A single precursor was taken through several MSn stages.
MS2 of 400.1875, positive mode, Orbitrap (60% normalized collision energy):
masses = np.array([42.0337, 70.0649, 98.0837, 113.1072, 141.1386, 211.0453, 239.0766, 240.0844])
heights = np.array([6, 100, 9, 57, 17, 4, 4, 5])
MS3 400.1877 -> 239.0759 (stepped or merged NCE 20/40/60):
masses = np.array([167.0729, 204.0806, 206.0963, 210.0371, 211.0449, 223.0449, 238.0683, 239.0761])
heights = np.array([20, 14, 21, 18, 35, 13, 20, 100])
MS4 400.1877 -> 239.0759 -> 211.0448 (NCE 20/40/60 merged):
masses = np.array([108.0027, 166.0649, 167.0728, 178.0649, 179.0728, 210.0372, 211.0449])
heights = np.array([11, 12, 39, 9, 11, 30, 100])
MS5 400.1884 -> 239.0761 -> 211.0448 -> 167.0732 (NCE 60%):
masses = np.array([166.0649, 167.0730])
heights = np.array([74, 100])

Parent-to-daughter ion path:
C22H30N3S2+ -(C7H17N2S)-> C15H13NS+ -(C2H4)-> C13H9NS+ -(CS)-> C12H9N+
Q: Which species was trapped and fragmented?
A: [M+H]+
Q: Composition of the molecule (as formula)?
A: C22H29N3S2
Q: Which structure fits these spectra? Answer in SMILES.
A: c12ccccc1Sc1ccc(SCC)cc1N2CCCN1CCN(C)CC1
Q: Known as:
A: thiethylperazine
